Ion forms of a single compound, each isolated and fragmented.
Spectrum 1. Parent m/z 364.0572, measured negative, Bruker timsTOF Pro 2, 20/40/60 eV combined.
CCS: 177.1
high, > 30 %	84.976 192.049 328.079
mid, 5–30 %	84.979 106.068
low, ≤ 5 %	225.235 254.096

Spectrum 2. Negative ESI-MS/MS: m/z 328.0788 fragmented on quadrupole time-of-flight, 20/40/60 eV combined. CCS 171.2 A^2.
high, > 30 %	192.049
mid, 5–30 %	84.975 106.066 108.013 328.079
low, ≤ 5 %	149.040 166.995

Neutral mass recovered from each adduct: 329.0878 from 364.0572 as [M+Cl]-, 329.0861 from 328.0788 as [M-H]-.
{"formula": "C13H19N3O3S2", "fragments": "from the [M+Cl]- precursor, 328.079 C13H18N3O3S2-; 192.049 C10H10NOS-; 106.068 C7H8N-; 84.976 C3HOS-", "smiles": "Cc1ccccc1NC(=O)C1CSCN1S(=O)(=O)N(C)C"}
